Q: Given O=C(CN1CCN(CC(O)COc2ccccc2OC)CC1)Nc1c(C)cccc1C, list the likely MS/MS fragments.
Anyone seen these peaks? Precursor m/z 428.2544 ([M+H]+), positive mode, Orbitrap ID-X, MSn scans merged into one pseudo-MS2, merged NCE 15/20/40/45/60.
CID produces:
58.0650 13 "C3H8N+"
70.0650 52 "C4H8N+"
83.0604 15 "C4H7N2+"
97.0760 38 "C5H9N2+"
98.0838 100 "C5H10N2+"
111.0916 22 "C6H11N2+"
113.1073 34 "C6H13N2+"
428.2550 54 "C24H34N3O4+"
